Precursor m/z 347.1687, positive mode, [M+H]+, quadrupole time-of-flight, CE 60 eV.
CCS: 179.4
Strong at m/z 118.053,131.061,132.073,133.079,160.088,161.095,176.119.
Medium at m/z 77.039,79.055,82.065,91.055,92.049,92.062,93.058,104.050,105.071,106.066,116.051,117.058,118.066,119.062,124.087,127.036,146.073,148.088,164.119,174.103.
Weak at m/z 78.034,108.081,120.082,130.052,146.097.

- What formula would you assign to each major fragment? 164.119 C9H14N3+; 127.036 C7H5F2+; 118.066 C8H8N+; 118.053 C7H6N2+; 104.050 C7H6N+; 91.055 C7H7+; 82.065 C5H8N+; 77.039 C6H5+
- What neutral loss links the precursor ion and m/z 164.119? C9H7F2NO
- Which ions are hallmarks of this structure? 91.055 = benzyl/tropylium, 77.039 = phenyl
- Formula: C18H20F2N4O
- Moieties: amide; aniline nitrogen; benzene ring; pyrrolidine; aryl fluoride
- SMILES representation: N(C)(C)c1ccc(C2CCCN2C(=O)Cc2c(F)cccc2F)nn1
